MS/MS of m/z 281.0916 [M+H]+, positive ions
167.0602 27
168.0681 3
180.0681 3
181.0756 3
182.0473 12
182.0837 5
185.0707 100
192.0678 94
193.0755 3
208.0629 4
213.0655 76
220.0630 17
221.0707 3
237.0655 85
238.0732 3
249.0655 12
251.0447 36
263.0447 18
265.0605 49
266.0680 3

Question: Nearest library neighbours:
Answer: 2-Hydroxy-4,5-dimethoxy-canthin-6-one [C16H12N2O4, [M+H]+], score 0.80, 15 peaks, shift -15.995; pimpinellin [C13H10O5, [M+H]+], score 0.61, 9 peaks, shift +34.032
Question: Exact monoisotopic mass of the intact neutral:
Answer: 280.0848
Question: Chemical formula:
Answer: C16H12N2O3
Question: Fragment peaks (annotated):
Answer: 265.0605 C15H9N2O3+, 251.0447 C14H7N2O3+, 237.0655 C14H9N2O2+, 220.0630 C14H8N2O+, 192.0678 C13H8N2+
Question: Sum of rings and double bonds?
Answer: 12
Question: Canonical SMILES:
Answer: COc1c(OC)c2nccc3c4ccccc4n(c1=O)c23
Question: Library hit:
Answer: 4,5-DIMETHOXYCANTHIN-6-ONE
Question: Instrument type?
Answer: Orbitrap ID-X
Question: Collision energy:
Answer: NCE 60
